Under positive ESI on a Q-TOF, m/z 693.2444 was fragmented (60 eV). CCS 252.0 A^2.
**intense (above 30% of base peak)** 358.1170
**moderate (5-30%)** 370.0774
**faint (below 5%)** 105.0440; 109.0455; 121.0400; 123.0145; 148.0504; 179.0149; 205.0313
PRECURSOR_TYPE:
[2M+Na]+
What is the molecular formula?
C19H17N3O3
Proposed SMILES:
CC1(C)C(=O)Nc2ccccc2N1C(=O)COc1ccccc1C#N
